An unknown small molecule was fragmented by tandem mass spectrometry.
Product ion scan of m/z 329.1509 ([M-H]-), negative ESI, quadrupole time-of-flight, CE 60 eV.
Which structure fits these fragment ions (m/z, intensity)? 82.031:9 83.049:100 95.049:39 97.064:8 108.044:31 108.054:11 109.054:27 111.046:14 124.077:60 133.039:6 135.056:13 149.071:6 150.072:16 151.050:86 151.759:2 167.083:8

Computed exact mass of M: 330.1580
Precursor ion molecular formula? C18H21N2O4-
What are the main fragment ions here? 151.050 C7H7N2O2-, 124.077 C7H10NO-, 109.054 C6H7NO-, 108.044 C6H6NO-, 95.049 C6H7O-
Q: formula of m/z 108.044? C6H6NO-
Neutral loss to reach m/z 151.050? C11H14O2
What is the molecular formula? C18H22N2O4
What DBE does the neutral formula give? 9
Identify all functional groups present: carboxylic acid, amide, benzene ring
SMILES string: Cc1noc(C(C)C)c1C(=O)NCC(C)(C(=O)O)c1ccccc1
